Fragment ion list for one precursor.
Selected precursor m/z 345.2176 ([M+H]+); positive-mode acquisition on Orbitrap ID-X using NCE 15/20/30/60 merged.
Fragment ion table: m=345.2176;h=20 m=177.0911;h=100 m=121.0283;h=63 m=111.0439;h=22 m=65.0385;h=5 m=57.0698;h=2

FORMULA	C20H28N2O3
SMILES	c1(C(=O)N2CCCCC2C2CNC(=O)C2)cccc(OCC(C)C)c1
